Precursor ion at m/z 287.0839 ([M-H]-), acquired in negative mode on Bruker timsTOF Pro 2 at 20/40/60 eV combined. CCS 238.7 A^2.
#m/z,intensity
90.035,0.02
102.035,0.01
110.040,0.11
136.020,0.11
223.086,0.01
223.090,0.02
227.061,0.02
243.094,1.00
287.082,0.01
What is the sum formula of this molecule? C15H13FN2O3. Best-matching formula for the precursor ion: C15H12FN2O3-. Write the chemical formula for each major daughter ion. 243.094 C14H12FN2O-; 110.040 C6H5FN-. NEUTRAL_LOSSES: CO2 (carbon dioxide) to 243.094. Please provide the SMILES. CNc1ccccc1C(=O)Nc1ccc(F)c(C(=O)O)c1.
